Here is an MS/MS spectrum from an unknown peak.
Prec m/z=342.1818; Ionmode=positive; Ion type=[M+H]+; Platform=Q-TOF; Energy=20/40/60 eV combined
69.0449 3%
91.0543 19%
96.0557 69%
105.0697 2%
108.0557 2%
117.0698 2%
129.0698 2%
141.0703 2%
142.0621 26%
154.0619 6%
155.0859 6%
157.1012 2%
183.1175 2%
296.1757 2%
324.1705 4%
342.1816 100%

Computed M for [M+H]+: 342.1818 - 1.0073 = 341.1745
40 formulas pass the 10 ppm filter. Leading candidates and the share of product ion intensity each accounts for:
C19H23N3O3 +1.7 ppm, 100%
C17H25F2N3S +2.3 ppm, 96%
C13H24N7O2P +4.7 ppm, 100%
Coverage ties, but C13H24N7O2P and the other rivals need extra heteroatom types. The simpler C19H23N3O3 is right (+1.7 ppm; RDBE 10).
Explaining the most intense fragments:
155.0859 C12H11+, loss of C7H13N3O3
154.0619 C6H8N3O2+, loss of C13H16O
142.0621 C5H8N3O2+, loss of C14H16O
96.0557 C4H6N3+, loss of C15H18O3
91.0543 C7H7+, loss of C12H17N3O3; benzyl/tropylium
Product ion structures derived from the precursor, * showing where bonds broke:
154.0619 *C(=O)Cn1ccc(NC(*)=O)n1
142.0621 *Nc1ccn(CC(=O)O)n1
96.0557 *Cn1ccc(N*)n1
91.0543 *C(*)c1ccccc1
Taken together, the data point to C1CC(CC(=O)Nc2ccn(CC(=O)O)n2)CCC1c1ccccc1 (C19H23N3O3).
